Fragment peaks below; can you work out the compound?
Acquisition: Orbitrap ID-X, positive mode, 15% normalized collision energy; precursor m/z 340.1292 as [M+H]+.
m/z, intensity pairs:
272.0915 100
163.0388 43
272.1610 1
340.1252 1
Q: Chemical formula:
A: C18H17N3O4
Q: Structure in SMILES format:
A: COC(=O)c1ccc(C(=O)NCC(c2ccco2)n2cccn2)cc1
